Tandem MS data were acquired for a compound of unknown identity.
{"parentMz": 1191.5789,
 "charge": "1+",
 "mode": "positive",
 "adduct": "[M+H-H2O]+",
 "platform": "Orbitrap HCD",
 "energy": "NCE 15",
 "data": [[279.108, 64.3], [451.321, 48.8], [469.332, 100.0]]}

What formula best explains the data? C57H92O27. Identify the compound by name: Butyroside A. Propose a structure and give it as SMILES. CC1OC(OC2C(OC(=O)C34CCC(C)(C)CC3C3=CCC5C6(C)CC(O)C(OC7OC(CO)C(O)C(O)C7O)C(C)(CO)C6C(O)CC5(C)C3(C)CC4)OCC(O)C2O)C(O)C(O)C1OC1OCC(O)C(OC2OCC(O)(CO)C2O)C1O.
